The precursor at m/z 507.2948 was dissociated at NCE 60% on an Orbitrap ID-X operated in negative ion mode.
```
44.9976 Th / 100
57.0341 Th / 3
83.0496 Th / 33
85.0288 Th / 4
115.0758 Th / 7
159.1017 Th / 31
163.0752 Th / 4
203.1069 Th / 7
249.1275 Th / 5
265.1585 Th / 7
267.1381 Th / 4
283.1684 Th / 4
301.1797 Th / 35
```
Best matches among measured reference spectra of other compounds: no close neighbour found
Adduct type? [M+HCOO]-
Which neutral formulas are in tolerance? C23H38N6O4 (+2.5 ppm), C21H40F2N6OS (+2.9 ppm), C27H42O6 (-3.3 ppm); 34 CHNOPSFCl formulas within 5 ppm
Neutral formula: C27H42O6
Which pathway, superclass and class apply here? Terpenoids / Steroids
Any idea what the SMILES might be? CC(C)(O)CCC(O)C(C)(O)C1CC=C2C3=C(CCC21C)C1(C)CC(O)C(O)CC1C(=O)C3
Identify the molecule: Podecdysone B
What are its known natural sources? Niedenzuella multiglandulosa
